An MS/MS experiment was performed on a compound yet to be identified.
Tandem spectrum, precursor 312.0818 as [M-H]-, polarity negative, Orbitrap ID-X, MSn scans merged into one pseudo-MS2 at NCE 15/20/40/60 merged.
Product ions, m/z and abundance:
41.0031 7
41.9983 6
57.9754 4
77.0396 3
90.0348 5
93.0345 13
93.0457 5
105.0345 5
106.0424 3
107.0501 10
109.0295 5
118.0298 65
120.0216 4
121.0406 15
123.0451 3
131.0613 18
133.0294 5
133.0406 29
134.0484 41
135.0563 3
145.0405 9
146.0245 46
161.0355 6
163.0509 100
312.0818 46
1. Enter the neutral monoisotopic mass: 313.0885
2. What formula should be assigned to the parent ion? C16H14N3O2S-
3. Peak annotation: 163.0509 C8H7N2O2-, 146.0245 C8H4NO2-, 134.0484 C7H6N2O-, 133.0406 C7H5N2O-, 131.0613 C8H7N2-, 121.0406 C6H5N2O-, 118.0298 C7H4NO-, 93.0345 C6H5O-
4. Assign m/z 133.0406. C7H5N2O-
5. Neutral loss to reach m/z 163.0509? C8H7NS
6. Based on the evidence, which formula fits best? C16H15N3O2S
7. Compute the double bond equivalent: 11
8. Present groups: aniline nitrogen; benzene ring
9. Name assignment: 1,3-benzodioxole-5-carbaldehyde N-(3-methylphenyl)thiosemicarbazone
10. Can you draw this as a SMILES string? Cc1cccc(NC(=S)NN=Cc2ccc3c(c2)OCO3)c1
